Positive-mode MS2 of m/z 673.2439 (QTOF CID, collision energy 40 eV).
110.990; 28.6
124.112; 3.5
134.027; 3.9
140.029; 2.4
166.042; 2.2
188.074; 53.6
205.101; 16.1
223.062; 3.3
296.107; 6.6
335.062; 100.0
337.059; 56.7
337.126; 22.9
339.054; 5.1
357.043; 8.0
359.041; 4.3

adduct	[2M+H]+
formula	C13H24N2O4S2
fragments	188.074 C8H14NO2S+, 134.027 C4H8NO2S+
smiles	O=S(=O)(CC1CCC1)NC1CCCN(S(=O)(=O)C2CC2)C1
